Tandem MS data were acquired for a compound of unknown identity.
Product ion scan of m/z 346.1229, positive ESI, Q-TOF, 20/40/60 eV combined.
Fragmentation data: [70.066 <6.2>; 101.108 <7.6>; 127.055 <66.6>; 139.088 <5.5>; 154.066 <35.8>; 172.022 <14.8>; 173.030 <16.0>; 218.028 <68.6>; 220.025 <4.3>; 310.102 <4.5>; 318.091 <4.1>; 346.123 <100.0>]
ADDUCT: [M+H]+
DIAGNOSTIC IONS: 70.066 = pyrrolinium (proline/pyrrolidine immonium)
FORMULA: C17H19N3O3S
RDBE: 10
SMILES: c12c3cccc1cccc2S(=O)(=O)N3CC(=O)N1CCC(NC)C1
